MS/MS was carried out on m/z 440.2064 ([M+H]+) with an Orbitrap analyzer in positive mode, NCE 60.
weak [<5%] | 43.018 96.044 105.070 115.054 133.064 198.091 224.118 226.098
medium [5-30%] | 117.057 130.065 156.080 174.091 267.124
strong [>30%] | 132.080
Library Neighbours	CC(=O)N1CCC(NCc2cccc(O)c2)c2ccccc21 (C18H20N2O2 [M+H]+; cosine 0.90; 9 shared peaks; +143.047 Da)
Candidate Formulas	C20H36Cl2FN3S (0.0 ppm), C18H26FN7O5 (+2.7 ppm), C14H31ClN9O3P (+3.5 ppm), C26H25N5O2 (-3.9 ppm), C15H30FN7O5S (-5.0 ppm); 63 CHNOPSFCl formulas within 5 ppm
Formula	C26H25N5O2
Precursor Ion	C26H26N5O2+
Smiles	CC(=O)N1CCC(NC(=O)c2cc(-c3ccccc3)nc3c2c(C)nn3C)c2ccccc21
